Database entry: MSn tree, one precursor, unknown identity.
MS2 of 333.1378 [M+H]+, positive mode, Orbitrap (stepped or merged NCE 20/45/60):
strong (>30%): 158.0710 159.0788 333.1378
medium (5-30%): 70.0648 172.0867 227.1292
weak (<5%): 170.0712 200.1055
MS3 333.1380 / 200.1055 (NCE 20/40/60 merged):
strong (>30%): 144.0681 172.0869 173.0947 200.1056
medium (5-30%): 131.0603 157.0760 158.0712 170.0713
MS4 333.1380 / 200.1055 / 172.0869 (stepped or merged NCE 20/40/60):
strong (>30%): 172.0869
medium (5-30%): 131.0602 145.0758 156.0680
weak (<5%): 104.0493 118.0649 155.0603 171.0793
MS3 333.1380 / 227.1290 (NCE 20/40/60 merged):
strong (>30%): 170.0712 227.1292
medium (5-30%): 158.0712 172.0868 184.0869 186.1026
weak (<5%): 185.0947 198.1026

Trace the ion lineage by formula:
C16H21N4O2S+, minus C5H9O2S gives C11H12N4+, minus CH2N gives C10H10N3+
C16H21N4O2S+, minus C3H6O2S gives C13H15N4+
1. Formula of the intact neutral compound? C16H20N4O2S
2. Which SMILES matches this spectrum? CN(C1CCN(c2ncnc3ccccc23)C1)S(=O)(=O)C1CC1
